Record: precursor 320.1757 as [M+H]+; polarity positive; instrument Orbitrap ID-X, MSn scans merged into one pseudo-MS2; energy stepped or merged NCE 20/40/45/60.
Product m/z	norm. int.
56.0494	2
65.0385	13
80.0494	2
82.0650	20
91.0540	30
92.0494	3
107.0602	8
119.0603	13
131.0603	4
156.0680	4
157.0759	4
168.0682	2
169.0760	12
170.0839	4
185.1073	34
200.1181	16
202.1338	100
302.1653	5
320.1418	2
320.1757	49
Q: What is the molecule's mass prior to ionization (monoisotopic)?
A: 319.1685
Q: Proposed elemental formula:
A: C20H21N3O
Q: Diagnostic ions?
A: 91.0540 = benzyl/tropylium
Q: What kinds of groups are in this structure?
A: amide; benzene ring; piperidine; imidazole
Q: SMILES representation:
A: O=C(Cc1ccccc1)N1CCC(c2nc3ccccc3[nH]2)CC1
